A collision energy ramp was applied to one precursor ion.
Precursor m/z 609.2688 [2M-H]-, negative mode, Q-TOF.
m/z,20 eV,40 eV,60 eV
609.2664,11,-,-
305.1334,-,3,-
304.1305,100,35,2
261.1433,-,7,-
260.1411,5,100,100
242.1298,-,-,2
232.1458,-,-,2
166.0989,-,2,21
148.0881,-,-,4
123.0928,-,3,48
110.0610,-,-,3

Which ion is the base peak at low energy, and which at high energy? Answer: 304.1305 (C15H18N3O4-) and 260.1411 (C14H18N3O2-), respectively.
{"fragments": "304.1305 C15H18N3O4-, 260.1411 C14H18N3O2-, 166.0989 C8H12N3O-, 123.0928 C7H11N2-", "formula": "C15H19N3O4", "smiles": "OC(=O)c1oc(CNC(=O)c2cc(C(C)(C)C)n[nH]2)cc1C"}
